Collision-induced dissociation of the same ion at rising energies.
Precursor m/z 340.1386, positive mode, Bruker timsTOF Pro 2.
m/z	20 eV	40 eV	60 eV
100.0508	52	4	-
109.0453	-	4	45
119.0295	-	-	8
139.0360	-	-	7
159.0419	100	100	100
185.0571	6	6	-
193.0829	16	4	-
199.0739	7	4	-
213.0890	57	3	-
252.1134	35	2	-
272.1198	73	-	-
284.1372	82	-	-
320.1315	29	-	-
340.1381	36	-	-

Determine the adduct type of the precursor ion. [M+H]+
What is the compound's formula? C15H16F3N5O
Structure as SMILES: O=C(Cn1cnnn1)NCC1(c2cccc(C(F)(F)F)c2)CCC1
